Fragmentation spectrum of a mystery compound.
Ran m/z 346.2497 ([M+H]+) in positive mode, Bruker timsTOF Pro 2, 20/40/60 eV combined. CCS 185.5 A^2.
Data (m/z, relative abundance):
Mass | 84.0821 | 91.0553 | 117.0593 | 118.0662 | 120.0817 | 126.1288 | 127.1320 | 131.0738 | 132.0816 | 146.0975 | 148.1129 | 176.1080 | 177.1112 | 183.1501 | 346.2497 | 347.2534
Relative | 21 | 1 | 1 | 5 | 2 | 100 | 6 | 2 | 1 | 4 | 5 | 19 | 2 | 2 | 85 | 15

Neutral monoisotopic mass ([M+H]+): 346.2497 - 1.0073 = 345.2424 Da
Of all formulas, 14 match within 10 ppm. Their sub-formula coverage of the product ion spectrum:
C20H31N3O2 +2.3 ppm, 87%
C15H32ClN7 +4.8 ppm, 76%
C15H29F2N7 -8.2 ppm, 81%
C25H31N -9.3 ppm, 75%
On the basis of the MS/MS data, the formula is C20H31N3O2 (+2.3 ppm; 7 rings and double bonds).
Interpretation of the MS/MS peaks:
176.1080 C11H14NO+, loss of C9H18N2O
148.1129 C10H14N+, loss of C10H18N2O2
146.0975 C10H12N+, loss of C10H20N2O2
126.1288 C8H16N+, loss of C12H16N2O2
118.0662 C8H8N+, loss of C12H24N2O2
84.0821 C5H10N+, loss of C15H22N2O2; tetrahydropyridinium (piperidine type)
Taken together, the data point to N-{[2-(morpholin-4-yl)phenyl]methyl}-1-(propan-2-yl)piperidine-2-carboxamide (C20H31N3O2; CC(C)N1CCCCC1C(=O)NCc1ccccc1N1CCOCC1).
